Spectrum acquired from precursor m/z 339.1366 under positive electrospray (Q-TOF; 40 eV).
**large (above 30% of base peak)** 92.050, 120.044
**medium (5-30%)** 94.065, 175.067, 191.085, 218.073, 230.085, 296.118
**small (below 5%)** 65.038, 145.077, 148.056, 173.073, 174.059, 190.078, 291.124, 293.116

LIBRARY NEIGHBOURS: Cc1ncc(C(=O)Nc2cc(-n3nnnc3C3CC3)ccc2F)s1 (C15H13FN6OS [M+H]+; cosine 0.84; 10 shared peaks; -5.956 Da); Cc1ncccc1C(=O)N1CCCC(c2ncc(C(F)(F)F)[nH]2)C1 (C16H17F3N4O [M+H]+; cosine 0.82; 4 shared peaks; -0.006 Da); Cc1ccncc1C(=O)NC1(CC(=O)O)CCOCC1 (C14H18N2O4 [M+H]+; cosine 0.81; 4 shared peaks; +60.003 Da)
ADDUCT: [M+H]+
FORMULA: C17H15FN6O
SMILES: C1CC1c1nnnn1-c1ccc(F)c(NC(=O)c2ccc(C)nc2)c1
